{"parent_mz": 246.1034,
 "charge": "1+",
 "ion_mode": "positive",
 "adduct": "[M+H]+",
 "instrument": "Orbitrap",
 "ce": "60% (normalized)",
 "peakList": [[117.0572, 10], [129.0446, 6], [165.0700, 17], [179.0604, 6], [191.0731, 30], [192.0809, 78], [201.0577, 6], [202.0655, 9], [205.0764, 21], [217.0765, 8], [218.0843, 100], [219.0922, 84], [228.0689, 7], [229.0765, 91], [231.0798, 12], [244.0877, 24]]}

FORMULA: C16H11N3
FRAGMENTS: 229.0765 C16H9N2+; 219.0922 C15H11N2+; 218.0843 C15H10N2+
RDBE: 13
CLASS: Indoles and derivatives / Indoles
SMILES: N#CC(=Cc1cccnc1)c1c[nH]c2ccccc12
NAME: Paprotrain
